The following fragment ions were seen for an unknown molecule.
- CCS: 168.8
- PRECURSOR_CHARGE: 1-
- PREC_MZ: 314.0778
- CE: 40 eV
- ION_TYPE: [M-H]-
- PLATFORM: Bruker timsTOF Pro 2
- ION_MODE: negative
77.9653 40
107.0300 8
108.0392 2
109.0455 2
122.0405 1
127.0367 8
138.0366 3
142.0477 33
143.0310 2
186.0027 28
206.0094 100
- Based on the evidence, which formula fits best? C13H15F2N3O2S
- Assigned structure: Cc1cc(F)c(S(=O)(=O)NCc2cnn(C)c2C)cc1F
